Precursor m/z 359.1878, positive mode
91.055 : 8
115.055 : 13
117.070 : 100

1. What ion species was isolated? [M+H]+
2. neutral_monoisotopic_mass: 358.1794
3. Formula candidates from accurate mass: C9H21F3N10O2 (+1.2 ppm), C22H22N4O (+3.2 ppm), C18H27FO6 (+3.8 ppm); 58 CHNOPSFCl formulas within 10 ppm
4. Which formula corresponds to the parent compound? C22H22N4O
5. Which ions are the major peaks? 117.070 C9H9+, 115.055 C9H7+, 91.055 C7H7+
6. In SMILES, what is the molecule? C=Cc1ccc(Cn2c(=O)n3nc(CC(C)C)nc3c3ccccc32)cc1
7. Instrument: Bruker timsTOF Pro 2
8. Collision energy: 40 eV
9. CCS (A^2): 193.3
